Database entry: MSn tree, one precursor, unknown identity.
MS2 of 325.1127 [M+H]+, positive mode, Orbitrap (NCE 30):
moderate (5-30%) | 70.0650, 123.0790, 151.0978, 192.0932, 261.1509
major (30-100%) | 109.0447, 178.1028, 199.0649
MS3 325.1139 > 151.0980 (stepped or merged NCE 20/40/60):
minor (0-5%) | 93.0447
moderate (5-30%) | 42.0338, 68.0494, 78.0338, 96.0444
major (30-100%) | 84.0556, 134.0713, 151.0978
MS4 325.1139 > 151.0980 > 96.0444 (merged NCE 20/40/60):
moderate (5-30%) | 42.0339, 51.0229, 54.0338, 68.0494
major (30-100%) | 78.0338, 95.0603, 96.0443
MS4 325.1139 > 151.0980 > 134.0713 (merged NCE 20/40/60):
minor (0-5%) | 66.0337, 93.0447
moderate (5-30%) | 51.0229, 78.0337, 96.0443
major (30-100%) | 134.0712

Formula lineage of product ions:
C14H18FN4O2S+ -(C7H7FO2S)-> C7H11N4+ -(H3N)-> C7H8N3+
Formula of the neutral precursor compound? C14H17FN4O2S. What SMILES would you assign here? Cc1nc(C2CCCN2S(=O)(=O)Cc2cccc(F)c2)n[nH]1. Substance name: 3-{1-[(3-FLUOROPHENYL)METHANESULFONYL]PYRROLIDIN-2-YL}-5-METHYL-4H-1,2,4-TRIAZOLE.
